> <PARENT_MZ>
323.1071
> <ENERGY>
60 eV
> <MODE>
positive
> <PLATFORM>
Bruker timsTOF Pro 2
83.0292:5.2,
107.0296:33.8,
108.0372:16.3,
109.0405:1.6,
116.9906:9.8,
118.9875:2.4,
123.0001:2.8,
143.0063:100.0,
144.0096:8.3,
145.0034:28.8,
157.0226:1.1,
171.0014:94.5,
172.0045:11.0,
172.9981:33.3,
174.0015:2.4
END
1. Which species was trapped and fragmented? [M+H]+
2. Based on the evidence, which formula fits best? C15H16ClFN4O
3. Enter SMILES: Cc1ccc(C(=O)N2CCCC(n3ccnn3)C2)c(F)c1Cl
4. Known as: 1-(3-chloro-2-fluoro-4-methylbenzoyl)-3-(1H-1,2,3-triazol-1-yl)piperidine
